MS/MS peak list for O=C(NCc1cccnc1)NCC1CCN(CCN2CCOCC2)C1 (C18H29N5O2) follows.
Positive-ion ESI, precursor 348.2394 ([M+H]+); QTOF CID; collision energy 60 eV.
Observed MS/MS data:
68.0503 = 11 [C4H6N+]
70.0656 = 48 [C4H8N+]
79.0557 = 4 [C6H7+]
84.0804 = 7 [C5H10N+]
92.0494 = 15 [C6H6N+]
97.0896 = 5 [C6H11N+]
98.0961 = 5 [C6H12N+]
108.0789 = 12 [C7H10N+]
110.0962 = 9 [C7H12N+]
114.0920 = 100 [C6H12NO+]
135.0554 = 18 [C7H7N2O+]
153.1027 = 95 [C8H13N2O+]
Ion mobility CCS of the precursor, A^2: 177.2
